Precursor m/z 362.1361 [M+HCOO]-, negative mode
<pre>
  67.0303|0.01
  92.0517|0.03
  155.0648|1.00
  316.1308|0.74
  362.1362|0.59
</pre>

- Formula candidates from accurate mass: C14H21F2N3OS (+1.8 ppm), C11H22F3N3O2S (-1.8 ppm), C13H26ClF2NOS (-4.0 ppm), C11H25F2N3OS2 (-8.9 ppm); 41 CHNOPSFCl formulas within 10 ppm
- What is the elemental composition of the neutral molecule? C14H21F2N3OS
- Annotate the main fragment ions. 316.1308 C14H20F2N3OS-, 155.0648 C7H11N2S-
- Identify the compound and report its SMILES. CCc1nc(C(C)NC(=O)NC2CCC(F)(F)CC2)cs1
- Instrument: Bruker timsTOF Pro 2
- Which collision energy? stepped 20/40/60 eV
- Collision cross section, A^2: 188.8
